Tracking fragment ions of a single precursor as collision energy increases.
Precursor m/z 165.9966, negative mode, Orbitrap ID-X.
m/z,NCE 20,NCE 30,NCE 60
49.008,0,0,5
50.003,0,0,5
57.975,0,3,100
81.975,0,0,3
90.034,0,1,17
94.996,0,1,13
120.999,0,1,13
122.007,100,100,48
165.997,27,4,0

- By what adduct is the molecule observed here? [M-H]-
- Which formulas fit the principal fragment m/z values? 122.007 C6H4NS-; 120.999 C6H3NS-
- Composition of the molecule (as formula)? C7H5NO2S
- Inferred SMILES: O=C(O)c1cc2ccsc2[nH]1
